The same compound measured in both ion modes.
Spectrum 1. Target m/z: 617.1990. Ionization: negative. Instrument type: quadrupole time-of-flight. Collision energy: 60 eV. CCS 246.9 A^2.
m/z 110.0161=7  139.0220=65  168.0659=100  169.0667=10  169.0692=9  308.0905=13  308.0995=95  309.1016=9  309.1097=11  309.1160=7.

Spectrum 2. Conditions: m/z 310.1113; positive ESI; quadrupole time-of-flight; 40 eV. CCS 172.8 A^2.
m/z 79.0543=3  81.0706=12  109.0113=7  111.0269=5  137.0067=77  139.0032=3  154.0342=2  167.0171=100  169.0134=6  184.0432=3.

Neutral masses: 309.1031 from 617.1990 as [2M-H]-; 309.1040 from 310.1113 as [M+H]+.
1. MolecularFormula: C15H19NO4S
2. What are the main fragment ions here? from the [M+H]+ precursor, 167.0171 C8H7O2S+, 137.0067 C7H5OS+, 111.0269 C6H7S+, 109.0113 C6H5S+, 81.0706 C6H9+
3. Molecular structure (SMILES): O=C(NC1CCC(C(=O)O)CC1)c1cc2c(s1)CCOC2
